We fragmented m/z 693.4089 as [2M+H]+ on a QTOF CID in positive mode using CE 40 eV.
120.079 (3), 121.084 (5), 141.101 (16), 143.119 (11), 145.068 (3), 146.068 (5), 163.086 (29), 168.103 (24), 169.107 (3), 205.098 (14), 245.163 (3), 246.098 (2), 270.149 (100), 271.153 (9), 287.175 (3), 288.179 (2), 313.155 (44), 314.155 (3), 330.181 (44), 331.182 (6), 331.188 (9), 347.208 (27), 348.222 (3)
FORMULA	C18H26N4O3
SMILES	Cc1cccc(C(CC(=O)N(CC(N)=O)C2CCCC2)NC(N)=O)c1
NAME	3-(carbamoylamino)-N-(carbamoylmethyl)-N-cyclopentyl-3-(3-methylphenyl)propanamide
